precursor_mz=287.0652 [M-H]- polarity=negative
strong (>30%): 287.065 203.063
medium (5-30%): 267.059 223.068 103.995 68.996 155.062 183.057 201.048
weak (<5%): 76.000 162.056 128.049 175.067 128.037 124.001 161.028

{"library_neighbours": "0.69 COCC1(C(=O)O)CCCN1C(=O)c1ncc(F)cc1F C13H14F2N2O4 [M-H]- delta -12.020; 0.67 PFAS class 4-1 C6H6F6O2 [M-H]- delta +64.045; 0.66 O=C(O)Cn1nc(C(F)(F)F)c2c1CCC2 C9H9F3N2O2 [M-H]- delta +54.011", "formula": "C12H11F3N2O3", "groups": "amide, carbamate, benzene ring, trifluoromethyl", "smiles": "O=C(NCC(F)(F)F)c1ccc(N2CCOC2=O)cc1", "instrument": "Bruker timsTOF Pro 2", "collision_energy": "stepped 20/40/60 eV", "ccs": "164.5"}
